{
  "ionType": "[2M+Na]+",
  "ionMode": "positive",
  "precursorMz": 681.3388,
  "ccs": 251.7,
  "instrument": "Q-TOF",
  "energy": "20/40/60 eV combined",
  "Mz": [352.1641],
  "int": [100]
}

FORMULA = C18H23N3O3
FRAGMENTS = 352.1641 C18H23N3NaO3+
